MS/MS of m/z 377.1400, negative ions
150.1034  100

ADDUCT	[M+HCOO]-
NEUTRAL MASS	332.1404
CANDIDATE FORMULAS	C9H23Cl2FN8 (+3.4 ppm), C17H21ClN4O (+4.2 ppm), C14H24F4O2S (-4.6 ppm), C13H25N4O2PS (-5.4 ppm); 56 CHNOPSFCl formulas within 10 ppm
FORMULA	C17H21ClN4O
SMILES	Cc1ccc(Cl)cc1CNC(=O)N1CCC(c2ccn[nH]2)CC1
INSTRUMENT	Bruker timsTOF Pro 2
COLLISION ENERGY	40 eV
CCS	191.2
